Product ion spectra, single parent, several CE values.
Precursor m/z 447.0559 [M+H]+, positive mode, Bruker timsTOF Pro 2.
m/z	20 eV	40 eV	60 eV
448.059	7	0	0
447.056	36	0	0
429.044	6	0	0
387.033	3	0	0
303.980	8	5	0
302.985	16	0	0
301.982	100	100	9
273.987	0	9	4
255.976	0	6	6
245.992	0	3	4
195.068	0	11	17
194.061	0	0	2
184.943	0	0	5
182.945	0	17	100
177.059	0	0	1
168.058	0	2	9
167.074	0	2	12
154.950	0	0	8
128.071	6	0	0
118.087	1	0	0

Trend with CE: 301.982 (C14H9BrNO2+) dominant early, 182.945 (C7H4BrO+) dominant late.
Chemical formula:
C20H19BrN2O5
Give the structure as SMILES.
C1C(CC(=O)O)OCCN1C(=O)c1cccc(NC(=O)c2cccc(Br)c2)c1
